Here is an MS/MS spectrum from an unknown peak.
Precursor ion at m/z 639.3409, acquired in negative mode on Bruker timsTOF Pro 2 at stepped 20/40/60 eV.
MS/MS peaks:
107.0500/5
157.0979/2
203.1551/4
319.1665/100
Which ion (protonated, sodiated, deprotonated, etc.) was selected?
[2M-H]-
Neutral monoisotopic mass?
320.1736
Give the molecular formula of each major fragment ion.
319.1665 C17H23N2O4-; 203.1551 C13H19N2-; 107.0500 C7H7O-
Give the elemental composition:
C17H24N2O4
Please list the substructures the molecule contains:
carboxylic acid, amide, tertiary amine, benzene ring, piperazine
Output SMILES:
Cc1ccccc1OC(C)C(=O)N1CCN(C(C)C(=O)O)CC1
What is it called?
2-{4-[2-(2-methylphenoxy)propanoyl]piperazin-1-yl}propanoic acid
